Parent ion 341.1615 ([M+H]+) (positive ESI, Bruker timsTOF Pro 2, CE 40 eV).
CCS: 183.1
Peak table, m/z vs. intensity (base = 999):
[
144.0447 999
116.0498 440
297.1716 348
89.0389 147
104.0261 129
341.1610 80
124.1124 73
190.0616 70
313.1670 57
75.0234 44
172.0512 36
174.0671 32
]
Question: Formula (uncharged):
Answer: C18H20N4O3
Question: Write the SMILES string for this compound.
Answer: O=C(O)C1CC2CCCCC2N1C(=O)c1ccc(-n2ccnn2)cc1
Question: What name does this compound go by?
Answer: 1-[4-(1H-1,2,3-triazol-1-yl)benzoyl]-octahydro-1H-indole-2-carboxylic acid
